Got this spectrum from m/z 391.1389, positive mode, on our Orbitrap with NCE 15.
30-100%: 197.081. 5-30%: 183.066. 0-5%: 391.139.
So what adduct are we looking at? [M+H]+
Which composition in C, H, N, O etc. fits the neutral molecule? C20H22O8
Which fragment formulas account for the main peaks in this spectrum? 197.081 C10H13O4+, 183.066 C9H11O4+
functional_groups: phenol, methoxy, benzene ring
Record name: challenge-224
Report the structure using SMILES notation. COc1cc2c(c(OC)c1OC)OCC1c3cc(O)c(OC)c(OC)c3OC21
